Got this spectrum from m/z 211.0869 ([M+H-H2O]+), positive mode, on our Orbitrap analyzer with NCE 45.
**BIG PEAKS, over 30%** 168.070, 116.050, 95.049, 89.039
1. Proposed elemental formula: C13H12N2O2
2. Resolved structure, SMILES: O=C(O)c1cc(C2CC2)nn1-c1ccccc1
